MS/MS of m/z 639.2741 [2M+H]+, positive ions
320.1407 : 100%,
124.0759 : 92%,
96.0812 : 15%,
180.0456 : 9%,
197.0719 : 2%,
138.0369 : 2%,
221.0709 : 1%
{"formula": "C16H18FN3O3", "precursor_ion": "C32H37F2N6O6+", "fragments": "320.1407 C16H19FN3O3+; 180.0456 C9H7FNO2+; 124.0759 C7H10NO+; 96.0812 C6H10N+", "smiles": "CC(=O)Nc1ccc(C(=O)NC2CC(=O)N(C3CC3)C2)cc1F", "instrument": "Bruker timsTOF Pro 2", "collision_energy": "stepped 20/40/60 eV", "ccs": "239.3"}
